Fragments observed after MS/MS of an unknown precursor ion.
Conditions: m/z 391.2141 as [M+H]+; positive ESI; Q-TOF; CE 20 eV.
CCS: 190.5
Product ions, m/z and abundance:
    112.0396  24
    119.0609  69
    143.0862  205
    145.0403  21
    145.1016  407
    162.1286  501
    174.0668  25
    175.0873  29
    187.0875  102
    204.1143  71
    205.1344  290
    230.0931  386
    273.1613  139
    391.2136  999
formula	C23H26N4O2
smiles	Cc1ccc(CC2CN(C(=O)NCC(C)c3nc(-c4ccccc4)no3)C2)cc1
